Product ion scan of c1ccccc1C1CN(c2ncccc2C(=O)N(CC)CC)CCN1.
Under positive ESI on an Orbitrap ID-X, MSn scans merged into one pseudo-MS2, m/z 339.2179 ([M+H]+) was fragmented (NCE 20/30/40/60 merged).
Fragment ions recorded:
# S > 30 %
339.2177 266.1288 223.0866
# M 5–30 %
249.1022 220.1444 147.0552 144.0808 105.0698
# W ≤ 5 %
296.1758 237.1023 221.0710 195.0916 161.0709 149.0709 132.0807 119.0603 91.0541 65.0385 44.0495
